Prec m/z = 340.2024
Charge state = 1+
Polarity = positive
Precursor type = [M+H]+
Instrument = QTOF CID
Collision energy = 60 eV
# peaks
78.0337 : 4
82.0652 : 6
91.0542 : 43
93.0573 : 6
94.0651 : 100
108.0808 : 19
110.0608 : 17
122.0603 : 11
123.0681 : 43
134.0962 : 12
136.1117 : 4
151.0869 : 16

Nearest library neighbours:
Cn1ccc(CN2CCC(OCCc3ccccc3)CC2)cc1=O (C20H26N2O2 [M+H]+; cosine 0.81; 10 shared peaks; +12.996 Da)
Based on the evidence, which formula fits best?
C20H25N3O2
Parent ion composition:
C20H26N3O2+
Product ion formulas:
123.0681 C7H9NO+; 110.0608 C6H8NO+; 108.0808 C7H10N+; 94.0651 C6H8N+; 91.0542 C7H7+
SMILES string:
O=c1cc(CN2CCC(NC(=O)Cc3ccccc3)CC2)ccn1C
